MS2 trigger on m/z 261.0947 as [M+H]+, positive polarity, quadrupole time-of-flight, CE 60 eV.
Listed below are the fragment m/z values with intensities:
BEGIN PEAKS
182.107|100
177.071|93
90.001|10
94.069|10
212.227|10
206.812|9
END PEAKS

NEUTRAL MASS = 260.0871
CANDIDATE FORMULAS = C15H16O2S (+1.2 ppm), C12H15ClF2N2 (-6.8 ppm), C11H16O7 (-8.4 ppm); 24 CHNOPSFCl formulas within 10 ppm
FORMULA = C15H16O2S
SMILES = Cc1ccc(S(=O)(=O)Cc2ccccc2)c(C)c1
NAME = 2,4-dimethyl-1-phenylmethanesulfonylbenzene
